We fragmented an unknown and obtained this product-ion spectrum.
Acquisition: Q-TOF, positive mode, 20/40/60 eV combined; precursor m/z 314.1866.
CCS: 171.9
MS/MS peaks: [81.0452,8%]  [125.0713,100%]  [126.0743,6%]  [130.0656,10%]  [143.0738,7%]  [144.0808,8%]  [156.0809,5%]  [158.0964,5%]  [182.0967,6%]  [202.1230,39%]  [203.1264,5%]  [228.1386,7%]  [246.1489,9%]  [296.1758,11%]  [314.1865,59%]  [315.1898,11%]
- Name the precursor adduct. [M+H]+
- Formula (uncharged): C18H23N3O2
- What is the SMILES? OC(CN1CC2(CCOCC2)c2ccccc21)Cn1cccn1
